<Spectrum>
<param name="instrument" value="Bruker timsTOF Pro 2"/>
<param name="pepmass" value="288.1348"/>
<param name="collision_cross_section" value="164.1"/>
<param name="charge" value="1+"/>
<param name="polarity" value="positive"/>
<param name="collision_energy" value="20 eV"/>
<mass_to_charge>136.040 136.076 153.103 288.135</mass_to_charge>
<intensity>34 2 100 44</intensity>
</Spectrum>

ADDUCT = [M+H]+
CANDIDATE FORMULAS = C8H17N9OS (-0.5 ppm), C15H17N3O3 (+1.9 ppm), C13H14FN7 (-6.8 ppm), C11H23ClFNO4 (-8.5 ppm); 28 CHNOPSFCl formulas within 10 ppm
FORMULA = C15H17N3O3
SMILES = Cc1cc(C2CCCN2C(=O)c2cncc(C)c2O)on1
